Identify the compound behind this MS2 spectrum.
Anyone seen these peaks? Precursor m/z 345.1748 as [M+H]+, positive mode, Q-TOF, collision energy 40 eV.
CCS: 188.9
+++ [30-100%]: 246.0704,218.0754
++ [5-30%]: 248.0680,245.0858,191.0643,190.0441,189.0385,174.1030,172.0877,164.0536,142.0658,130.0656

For [M+H]+ the neutral molecule weighs 345.1748 - 1.0073 = 344.1675.
10 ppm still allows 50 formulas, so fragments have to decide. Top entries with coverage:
C12H23F3N4O4 +1.1 ppm, 77%
C18H24N4OS +1.3 ppm, 95%
C10H20N10O4 +1.8 ppm, 81%
Fragment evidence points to C18H24N4OS; deviation +1.3 ppm, 9 rings plus double bonds.
Main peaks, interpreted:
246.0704 C12H12N3OS+, loss of C6H13N
245.0858 C12H13N4S+, loss of C6H12O
218.0754 C11H12N3S+, loss of C7H13NO
190.0441 C9H8N3S+, loss of C9H17NO
172.0877 C10H10N3+, loss of C8H15NOS
Fragment-to-structure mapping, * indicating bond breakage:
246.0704 *C(=O)CSc1nncn1-c1ccccc1CC
218.0754 *CSc1nncn1-c1ccccc1CC
172.0877 *c1nncn1-c1ccccc1CC
What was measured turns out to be CCc1ccccc1-n1cnnc1SCC(=O)NC1CCCCC1, i.e. C18H24N4OS.
